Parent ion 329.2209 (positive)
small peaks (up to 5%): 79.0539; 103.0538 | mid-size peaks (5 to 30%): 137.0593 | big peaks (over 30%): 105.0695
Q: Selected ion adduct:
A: [M+H]+
Q: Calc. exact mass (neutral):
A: 328.2151
Q: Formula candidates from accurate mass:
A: C15H28F4N2O (-0.5 ppm), C16H24N8 (+3.7 ppm), C12H29FN4O5 (+4.3 ppm), C20H28N2O2 (-4.4 ppm); 10 CHNOPSFCl formulas within 5 ppm
Q: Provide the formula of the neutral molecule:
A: C20H28N2O2
Q: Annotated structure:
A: COc1cc(CNCCN(C)C)ccc1OCCc1ccccc1
Q: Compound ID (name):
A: N-[2-(dimethylamino)ethyl]-N-[3-methoxy-4-(2-phenylethoxy)benzyl]amine
Q: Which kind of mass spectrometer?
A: Orbitrap ID-X
Q: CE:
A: 60% (normalized)
